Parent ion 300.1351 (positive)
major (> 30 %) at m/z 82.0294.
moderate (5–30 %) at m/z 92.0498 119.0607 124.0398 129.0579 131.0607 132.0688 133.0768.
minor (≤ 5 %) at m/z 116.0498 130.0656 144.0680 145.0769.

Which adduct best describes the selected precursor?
[M+H]+
MolecularFormula:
C16H17N3O3
Note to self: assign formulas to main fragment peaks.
132.0688 C8H8N2+, 129.0579 C9H7N+, 119.0607 C7H7N2+, 92.0498 C6H6N+, 82.0294 C4H4NO+
Output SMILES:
Cc1noc(C)c1C(=O)N1CC(C)C(=O)Nc2ccccc21
Instrument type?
Bruker timsTOF Pro 2
Collision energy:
60 eV
Collision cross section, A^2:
168.6
